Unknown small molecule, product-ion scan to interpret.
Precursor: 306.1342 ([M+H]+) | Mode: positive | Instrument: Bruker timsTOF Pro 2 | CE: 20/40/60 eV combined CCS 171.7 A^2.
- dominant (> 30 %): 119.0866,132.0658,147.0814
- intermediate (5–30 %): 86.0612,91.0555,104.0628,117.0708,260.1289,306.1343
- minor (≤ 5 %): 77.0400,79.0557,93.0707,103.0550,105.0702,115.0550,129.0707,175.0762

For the [M+H]+ case the neutral comes to 306.1342 - 1.0073 = 305.1269 Da.
Against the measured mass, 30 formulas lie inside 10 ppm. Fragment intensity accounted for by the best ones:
C9H19N7O3S -0.3 ppm, 99%
C16H19NO5 +2.0 ppm, 100%
C10H20N5O4P +5.4 ppm, 99%
C14H16FN5O2 -6.2 ppm, 100%
C9H16FN7O4 +7.0 ppm, 99%
Tie-break: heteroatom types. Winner C16H19NO5 (+2.0 ppm, RDBE 8); runner-up C14H16FN5O2 needs more element kinds.
Top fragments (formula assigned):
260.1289 C15H18NO3+, loss of formic acid (or H2O + CO) (CH2O2)
147.0814 C10H11O+, loss of C6H9NO4
132.0658 C5H10NO3+, loss of C11H10O2
119.0866 C9H11+, loss of C7H9NO5
117.0708 C9H9+, loss of C7H11NO5
91.0555 C7H7+, loss of C9H13NO5; benzyl/tropylium
86.0612 C4H8NO+, loss of C12H12O4
Substructures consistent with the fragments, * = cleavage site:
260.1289 *C1COCCN1C(=O)C1Cc2cc(C)c(C)cc2O1
147.0814 *C1Cc2cc(C)c(C)cc2O1
132.0658 *N1CCOCC1C(=O)O
119.0866 *Cc1cc(C)c(C)cc1*
It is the C16H19NO5 compound drawn as Cc1cc2c(cc1C)OC(C(=O)N1CCOCC1C(=O)O)C2.
